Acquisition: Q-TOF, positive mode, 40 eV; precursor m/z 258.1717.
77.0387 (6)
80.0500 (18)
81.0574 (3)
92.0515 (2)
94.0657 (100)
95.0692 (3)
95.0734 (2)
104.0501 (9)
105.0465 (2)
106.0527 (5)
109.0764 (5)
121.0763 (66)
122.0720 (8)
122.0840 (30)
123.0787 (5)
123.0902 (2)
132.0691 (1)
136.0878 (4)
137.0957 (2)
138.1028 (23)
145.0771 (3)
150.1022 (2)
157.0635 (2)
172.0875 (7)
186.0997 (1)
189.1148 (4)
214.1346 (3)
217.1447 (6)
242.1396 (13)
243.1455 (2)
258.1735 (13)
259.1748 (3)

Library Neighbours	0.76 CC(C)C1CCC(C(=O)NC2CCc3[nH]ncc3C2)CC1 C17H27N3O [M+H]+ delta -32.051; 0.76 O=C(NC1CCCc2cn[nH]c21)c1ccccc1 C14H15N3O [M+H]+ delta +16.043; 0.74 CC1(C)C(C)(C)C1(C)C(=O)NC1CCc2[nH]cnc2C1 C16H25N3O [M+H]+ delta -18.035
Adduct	[M+H]+
Formula	C14H19N5
Smiles	Cc1cc(CNc2ccnc(C(C)C)n2)cc(N)n1
